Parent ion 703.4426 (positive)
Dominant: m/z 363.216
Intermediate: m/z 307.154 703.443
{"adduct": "[2M+Na]+", "formula": "C20H28N4O", "smiles": "CC1(C)CCN(C(=O)c2ncn(C(C)(C)C)n2)CC1c1ccccc1", "instrument": "Bruker timsTOF Pro 2", "collision_energy": "stepped 20/40/60 eV", "ccs": "285.9"}
